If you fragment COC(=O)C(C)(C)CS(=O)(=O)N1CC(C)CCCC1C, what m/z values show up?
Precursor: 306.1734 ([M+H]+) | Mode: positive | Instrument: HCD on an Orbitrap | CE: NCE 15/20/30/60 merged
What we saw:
- 41.0385	3
- 55.0541	16
- 57.0697	2
- 59.0489	100
- 69.0696	38
- 73.0645	4
- 111.1165	37
- 115.0751	9
- 128.1431	9
- 142.0461	3
- 164.0375	4
- 170.0410	2
- 175.0666	3
- 179.0371	98
- 274.1475	46
- 306.1731	9
